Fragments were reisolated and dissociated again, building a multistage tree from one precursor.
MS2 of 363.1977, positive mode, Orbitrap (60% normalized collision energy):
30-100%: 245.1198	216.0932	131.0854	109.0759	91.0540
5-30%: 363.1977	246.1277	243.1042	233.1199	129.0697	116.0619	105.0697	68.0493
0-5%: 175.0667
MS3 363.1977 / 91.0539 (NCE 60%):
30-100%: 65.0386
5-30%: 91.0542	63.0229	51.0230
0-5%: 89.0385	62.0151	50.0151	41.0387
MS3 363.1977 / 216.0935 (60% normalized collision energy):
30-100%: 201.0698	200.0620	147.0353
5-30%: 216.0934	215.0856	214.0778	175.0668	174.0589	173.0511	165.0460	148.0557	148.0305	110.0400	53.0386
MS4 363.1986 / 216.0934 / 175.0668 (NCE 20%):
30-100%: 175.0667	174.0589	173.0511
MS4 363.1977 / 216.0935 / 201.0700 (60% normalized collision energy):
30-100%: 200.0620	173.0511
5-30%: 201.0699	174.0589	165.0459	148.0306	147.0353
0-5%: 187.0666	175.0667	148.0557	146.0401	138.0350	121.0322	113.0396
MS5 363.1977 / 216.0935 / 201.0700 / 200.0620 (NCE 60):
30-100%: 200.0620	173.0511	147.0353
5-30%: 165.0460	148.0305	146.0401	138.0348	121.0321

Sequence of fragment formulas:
C22H24FN4+, minus C15H17FN4 gives C7H7+
C22H24FN4+, minus C10H13N gives C12H11FN3+, minus C2H3N gives C10H8FN2+
C22H24FN4+, minus C10H13N gives C12H11FN3+, minus CH3 gives C11H8FN3+, minus H gives C11H7FN3+
Q: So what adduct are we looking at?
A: [M+H]+
Q: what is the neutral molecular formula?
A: C22H23FN4
Q: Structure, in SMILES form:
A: Cc1nc(Nc2ccc(F)cc2)nc(N2CCc3ccccc3C2C)c1C
Q: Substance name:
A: Revaprazan
